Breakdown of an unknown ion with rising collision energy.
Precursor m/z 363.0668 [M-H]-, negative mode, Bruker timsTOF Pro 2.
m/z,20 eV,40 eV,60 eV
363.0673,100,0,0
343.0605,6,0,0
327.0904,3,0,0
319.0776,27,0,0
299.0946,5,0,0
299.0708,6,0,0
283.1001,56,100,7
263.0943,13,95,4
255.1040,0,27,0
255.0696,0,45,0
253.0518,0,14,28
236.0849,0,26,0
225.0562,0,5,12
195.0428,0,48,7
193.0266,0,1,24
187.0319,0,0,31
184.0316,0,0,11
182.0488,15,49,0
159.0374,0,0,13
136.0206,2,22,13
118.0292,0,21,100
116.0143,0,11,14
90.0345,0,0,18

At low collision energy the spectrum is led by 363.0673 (C16H13ClFN4O3-); at high energy, 118.0292 (C7H4NO-) takes over.
Dominant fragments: 319.0776 C15H13ClFN4O-; 283.1001 C15H12FN4O-; 263.0943 C15H11N4O-; 255.1040 C14H12FN4-; 195.0428 C8H8ClN4-; 182.0488 C8H9ClN3-; 136.0206 C7H3FNO-; 118.0292 C7H4NO-. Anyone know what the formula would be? C16H14ClFN4O3. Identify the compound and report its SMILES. O=C(O)c1ccc(F)c(NC(=O)c2nc(N3CCCC3)ncc2Cl)c1.
